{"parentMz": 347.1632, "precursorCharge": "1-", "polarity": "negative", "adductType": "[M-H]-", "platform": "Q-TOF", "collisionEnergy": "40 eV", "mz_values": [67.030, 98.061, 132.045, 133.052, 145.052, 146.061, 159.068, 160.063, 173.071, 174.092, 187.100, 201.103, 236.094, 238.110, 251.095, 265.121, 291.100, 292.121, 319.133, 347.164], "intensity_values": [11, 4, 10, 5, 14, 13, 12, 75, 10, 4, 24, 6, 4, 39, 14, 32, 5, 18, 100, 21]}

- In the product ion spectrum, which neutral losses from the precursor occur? C2H4 (ethylene) to 319.133
- What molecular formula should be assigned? C19H20N6O
- Putative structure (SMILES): O=C(Nc1cccc(CNc2cncc(-n3cccn3)n2)c1)C1CCC1
